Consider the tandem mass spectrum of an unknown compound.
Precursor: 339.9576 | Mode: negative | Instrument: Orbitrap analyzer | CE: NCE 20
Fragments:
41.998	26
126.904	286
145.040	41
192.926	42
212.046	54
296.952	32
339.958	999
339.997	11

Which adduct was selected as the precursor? [M-H]-. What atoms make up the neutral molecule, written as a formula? C11H8IN3O2. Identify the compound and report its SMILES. c1ccccc1C(=O)Nc1[nH]c(=O)ncc1I.
